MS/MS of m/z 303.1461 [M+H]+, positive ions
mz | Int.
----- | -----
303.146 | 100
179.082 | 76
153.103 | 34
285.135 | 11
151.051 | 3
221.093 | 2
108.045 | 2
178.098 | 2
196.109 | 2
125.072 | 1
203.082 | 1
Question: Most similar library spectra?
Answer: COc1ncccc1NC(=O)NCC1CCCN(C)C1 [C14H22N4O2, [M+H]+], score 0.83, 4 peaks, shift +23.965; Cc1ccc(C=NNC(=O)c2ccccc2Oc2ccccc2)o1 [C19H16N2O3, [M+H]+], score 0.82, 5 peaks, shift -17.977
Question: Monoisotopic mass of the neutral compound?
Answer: 302.1379
Question: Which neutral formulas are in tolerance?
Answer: C8H24ClN6O2P (+0.4 ppm), C12H19FN4O4 (-0.7 ppm), C15H18N4O3 (+3.1 ppm), C13H20F2N4S (+3.8 ppm); 32 CHNOPSFCl formulas within 10 ppm
Question: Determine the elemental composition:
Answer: C15H18N4O3
Question: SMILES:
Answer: Cn1ccnc1C1OCCC1C(=O)NCc1ncccc1O
Question: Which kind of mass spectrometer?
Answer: Bruker timsTOF Pro 2
Question: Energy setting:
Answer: 20 eV
Question: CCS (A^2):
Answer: 171.1
